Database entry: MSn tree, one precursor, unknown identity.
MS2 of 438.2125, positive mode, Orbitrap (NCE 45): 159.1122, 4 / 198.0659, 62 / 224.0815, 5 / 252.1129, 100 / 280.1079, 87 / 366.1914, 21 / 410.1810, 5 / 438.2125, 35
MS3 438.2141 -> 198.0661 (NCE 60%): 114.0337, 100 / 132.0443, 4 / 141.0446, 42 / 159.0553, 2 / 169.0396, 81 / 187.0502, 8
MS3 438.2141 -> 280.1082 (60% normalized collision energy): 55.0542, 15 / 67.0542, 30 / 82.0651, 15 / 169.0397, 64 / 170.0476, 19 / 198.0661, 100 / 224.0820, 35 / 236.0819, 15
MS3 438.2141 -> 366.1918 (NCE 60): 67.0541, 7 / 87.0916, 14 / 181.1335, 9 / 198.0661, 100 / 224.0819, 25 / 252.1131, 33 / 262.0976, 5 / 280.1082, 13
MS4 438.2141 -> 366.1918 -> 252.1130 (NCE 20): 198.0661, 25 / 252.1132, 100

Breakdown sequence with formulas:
C23H28N5O4+ -(C12H20N2O3)-> C11H8N3O+
C23H28N5O4+ -(C7H14N2O2)-> C16H14N3O2+
C23H28N5O4+ -(C3H4O2)-> C20H24N5O2+ -(C5H10N2O)-> C15H14N3O+
1. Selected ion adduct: [M+H]+
2. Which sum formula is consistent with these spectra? C23H27N5O4
3. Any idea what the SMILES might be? CCOC(=O)N1CCN(C(=O)C2CCN(c3ncnc4c3oc3ccccc34)CC2)CC1
